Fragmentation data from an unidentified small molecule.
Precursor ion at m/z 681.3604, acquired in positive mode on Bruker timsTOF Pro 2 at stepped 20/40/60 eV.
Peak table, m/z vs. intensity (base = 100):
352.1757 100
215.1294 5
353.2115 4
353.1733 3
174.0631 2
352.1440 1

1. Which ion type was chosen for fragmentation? [2M+Na]+
2. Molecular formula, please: C17H23N5O2
3. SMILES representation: C1C(Oc2cccnc2N(C)C)CCN1C(=O)c1cn(C)nc1C
